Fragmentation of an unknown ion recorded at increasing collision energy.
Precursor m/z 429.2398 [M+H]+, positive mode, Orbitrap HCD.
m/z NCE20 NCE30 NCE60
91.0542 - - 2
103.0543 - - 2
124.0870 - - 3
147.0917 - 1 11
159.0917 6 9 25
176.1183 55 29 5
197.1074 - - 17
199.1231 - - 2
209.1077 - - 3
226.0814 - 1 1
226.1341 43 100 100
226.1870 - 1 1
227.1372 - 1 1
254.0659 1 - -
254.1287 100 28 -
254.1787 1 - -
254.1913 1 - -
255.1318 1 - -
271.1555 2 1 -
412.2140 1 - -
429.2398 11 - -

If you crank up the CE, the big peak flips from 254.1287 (C15H16N3O+) to 226.1341 (C14H16N3+).
Q: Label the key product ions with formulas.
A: 254.1287 C15H16N3O+; 226.1341 C14H16N3+; 197.1074 C13H13N2+; 176.1183 C10H14N3+; 159.0917 C10H11N2+; 147.0917 C9H11N2+
Q: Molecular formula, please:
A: C25H28N6O
Q: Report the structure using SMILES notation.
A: Cc1cc(C)nc(NC(Cc2ccccc2)C(=O)NCCc2nc3ccccc3n2C)n1
